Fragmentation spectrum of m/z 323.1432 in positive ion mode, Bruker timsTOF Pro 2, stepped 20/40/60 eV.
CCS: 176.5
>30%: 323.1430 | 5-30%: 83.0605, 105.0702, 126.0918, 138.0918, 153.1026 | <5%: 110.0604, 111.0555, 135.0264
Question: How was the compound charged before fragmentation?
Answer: [M+H]+
Question: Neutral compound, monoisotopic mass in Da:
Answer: 322.1351
Question: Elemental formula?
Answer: C16H22N2O3S
Question: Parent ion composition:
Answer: C16H23N2O3S+
Question: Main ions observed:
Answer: 153.1026 C8H13N2O+; 138.0918 C8H12NO+; 126.0918 C7H12NO+; 111.0555 C5H7N2O+; 105.0702 C8H9+; 83.0605 C4H7N2+
Question: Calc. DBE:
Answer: 7
Question: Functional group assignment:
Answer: sulfonamide; benzene ring
Question: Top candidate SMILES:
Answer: CCc1ccccc1S(=O)(=O)NCc1oc(C(C)C)nc1C
